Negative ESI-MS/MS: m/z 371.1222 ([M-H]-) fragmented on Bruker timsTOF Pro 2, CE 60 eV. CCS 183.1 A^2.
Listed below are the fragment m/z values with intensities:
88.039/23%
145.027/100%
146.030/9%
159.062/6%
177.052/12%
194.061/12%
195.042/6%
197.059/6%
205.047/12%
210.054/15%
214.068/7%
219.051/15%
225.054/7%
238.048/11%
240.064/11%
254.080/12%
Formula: C17H19F3N2O4
Fragments: 219.051 C12H7F2NO-, 210.054 C11H7F3N-, 177.052 C11H7F2-, 145.027 C7H4F3-, 88.039 C3H6NO2-
Smiles: CN(CC(=O)O)C(=O)C1CCC(=O)N(C)C1c1ccc(C(F)(F)F)cc1
Name: 2-(N-methyl-1-{1-methyl-6-oxo-2-[4-(trifluoromethyl)phenyl]piperidin-3-yl}formamido)acetic acid
